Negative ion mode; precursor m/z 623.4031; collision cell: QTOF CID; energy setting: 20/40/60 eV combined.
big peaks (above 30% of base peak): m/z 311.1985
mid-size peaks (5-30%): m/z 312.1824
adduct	[2M-H]-
formula	C16H28N2O4
precursor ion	C32H55N4O8-
rdbe	4
